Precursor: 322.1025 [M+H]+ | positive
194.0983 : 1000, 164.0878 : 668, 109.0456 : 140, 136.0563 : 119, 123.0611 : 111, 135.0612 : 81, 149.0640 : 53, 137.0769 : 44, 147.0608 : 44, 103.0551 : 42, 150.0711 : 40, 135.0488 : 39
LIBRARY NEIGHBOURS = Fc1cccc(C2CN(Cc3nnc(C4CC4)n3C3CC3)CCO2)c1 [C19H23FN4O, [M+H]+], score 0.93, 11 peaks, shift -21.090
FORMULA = C15H16FN3O2S
FRAGMENTS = 194.0983 C11H13FNO+, 164.0878 C10H11FN+, 109.0456 C7H6F+
GROUPS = amide, tertiary amine, benzene ring, morpholine, thiazole, aryl fluoride
SMILES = O=C(CN1CCOC(c2cccc(F)c2)C1)Nc1nccs1
INSTRUMENT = Bruker timsTOF Pro 2
COLLISION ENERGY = 40 eV
CCS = 176.0
